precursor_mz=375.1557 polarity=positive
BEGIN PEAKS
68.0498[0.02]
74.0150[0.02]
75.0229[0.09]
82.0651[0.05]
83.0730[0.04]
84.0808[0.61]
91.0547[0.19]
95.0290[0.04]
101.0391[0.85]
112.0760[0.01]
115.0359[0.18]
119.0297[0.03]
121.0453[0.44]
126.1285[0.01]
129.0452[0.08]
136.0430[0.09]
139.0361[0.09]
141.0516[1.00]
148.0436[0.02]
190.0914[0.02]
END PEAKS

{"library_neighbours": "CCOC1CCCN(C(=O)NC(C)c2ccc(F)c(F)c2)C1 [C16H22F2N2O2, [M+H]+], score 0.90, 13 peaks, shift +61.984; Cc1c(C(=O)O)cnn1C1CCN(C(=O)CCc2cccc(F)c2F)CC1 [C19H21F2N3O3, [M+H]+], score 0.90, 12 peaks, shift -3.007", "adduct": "[M+H]+", "candidate_formulas": "C12H28ClN4O5P (-0.4 ppm), C19H22N2O6 (+1.7 ppm), C17H24F2N2O3S (+2.3 ppm), C13H23N6O5P (+4.5 ppm), C16H32ClFO2S2 (-8.6 ppm); 104 CHNOPSFCl formulas within 10 ppm", "formula": "C17H24F2N2O3S", "diagnostic_ions": "91.0547 = benzyl/tropylium, 84.0808 = tetrahydropyridinium (piperidine type)", "groups": "amide, sulfonamide, benzene ring, piperidine, aryl fluoride", "smiles": "CCCS(=O)(=O)N1CCCC(C(=O)NC(C)c2ccc(F)c(F)c2)C1", "instrument": "Bruker timsTOF Pro 2", "collision_energy": "60 eV", "ccs": "184.5"}
